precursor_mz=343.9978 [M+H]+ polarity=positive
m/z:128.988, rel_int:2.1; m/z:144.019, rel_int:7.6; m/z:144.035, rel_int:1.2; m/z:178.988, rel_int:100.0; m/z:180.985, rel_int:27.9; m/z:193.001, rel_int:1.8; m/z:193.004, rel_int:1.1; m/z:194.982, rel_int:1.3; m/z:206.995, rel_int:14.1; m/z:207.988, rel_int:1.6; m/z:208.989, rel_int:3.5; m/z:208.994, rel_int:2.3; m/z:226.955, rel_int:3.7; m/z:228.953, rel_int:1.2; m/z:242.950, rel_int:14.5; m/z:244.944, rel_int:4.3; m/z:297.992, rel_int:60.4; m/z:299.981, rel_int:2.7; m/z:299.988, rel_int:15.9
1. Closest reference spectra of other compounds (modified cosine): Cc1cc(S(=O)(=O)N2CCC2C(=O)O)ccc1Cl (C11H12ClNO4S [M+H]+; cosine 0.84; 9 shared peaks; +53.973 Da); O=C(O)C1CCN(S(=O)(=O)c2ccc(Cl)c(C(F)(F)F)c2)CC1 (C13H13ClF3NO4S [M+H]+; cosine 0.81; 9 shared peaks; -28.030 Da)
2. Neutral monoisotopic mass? 342.9893
3. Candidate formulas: C11H9ClF3NO4S (+3.6 ppm), C9H12Cl2F4NO2P (-4.0 ppm), C15H3F6NS (+4.3 ppm), C12H4F3N3O4S (+8.9 ppm); 105 CHNOPSFCl formulas within 10 ppm
4. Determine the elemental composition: C11H9ClF3NO4S
5. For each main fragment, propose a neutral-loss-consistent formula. 297.992 C10H8ClF3NO2S+; 242.950 C7H3ClF3O2S+; 178.988 C7H3ClF3+
6. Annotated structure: O=C(O)C1CCN1S(=O)(=O)c1cc(C(F)(F)F)ccc1Cl
7. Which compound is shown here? 1-[2-chloro-5-(trifluoromethyl)benzenesulfonyl]azetidine-2-carboxylic acid
8. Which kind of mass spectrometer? Bruker timsTOF Pro 2
9. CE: 20/40/60 eV combined
10. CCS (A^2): 163.4
